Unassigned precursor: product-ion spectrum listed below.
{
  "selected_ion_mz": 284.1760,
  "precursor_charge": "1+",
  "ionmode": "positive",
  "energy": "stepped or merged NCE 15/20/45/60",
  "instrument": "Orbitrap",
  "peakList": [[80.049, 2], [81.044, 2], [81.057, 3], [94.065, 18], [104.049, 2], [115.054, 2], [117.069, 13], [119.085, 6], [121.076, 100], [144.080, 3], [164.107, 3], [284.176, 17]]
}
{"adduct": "[M+H]+", "formula": "C17H21N3O", "smiles": "CCc1cccc(CC(=O)NC2CCCc3cn[nH]c32)c1"}
